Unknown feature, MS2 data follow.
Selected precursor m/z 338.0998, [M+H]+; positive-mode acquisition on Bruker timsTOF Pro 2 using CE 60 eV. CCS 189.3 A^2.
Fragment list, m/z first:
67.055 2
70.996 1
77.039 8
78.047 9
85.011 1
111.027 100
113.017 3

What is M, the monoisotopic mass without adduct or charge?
337.0919
Which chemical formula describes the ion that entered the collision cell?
C15H20N3O2S2+
The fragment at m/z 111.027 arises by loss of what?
C9H13N3O2S
What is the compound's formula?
C15H19N3O2S2
Rings/DBs:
8
Annotation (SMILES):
Cc1csc(CNC(=O)Cc2csc(NC(=O)C(C)C)n2)c1
